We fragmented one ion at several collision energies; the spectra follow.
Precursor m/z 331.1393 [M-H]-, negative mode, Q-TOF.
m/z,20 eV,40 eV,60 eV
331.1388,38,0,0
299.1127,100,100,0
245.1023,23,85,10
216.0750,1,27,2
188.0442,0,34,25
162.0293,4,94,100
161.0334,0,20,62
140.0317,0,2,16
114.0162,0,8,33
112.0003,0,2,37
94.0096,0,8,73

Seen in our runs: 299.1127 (C13H14F3N4O-) tops the low-energy scan, 162.0293 (C5H3F3N3-) tops the high-energy scan.
Q: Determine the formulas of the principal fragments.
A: 299.1127 C13H14F3N4O-; 245.1023 C10H12F3N4-; 216.0750 C9H9F3N3-; 188.0442 C7H5F3N3-; 162.0293 C5H3F3N3-; 161.0334 C6H4F3N2-; 114.0162 C5H2F2N-; 112.0003 C5F2N-
Q: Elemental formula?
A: C14H19F3N4O2
Q: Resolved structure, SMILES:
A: COCCC(=O)N1CCC(Nc2ccc(C(F)(F)F)nn2)CC1
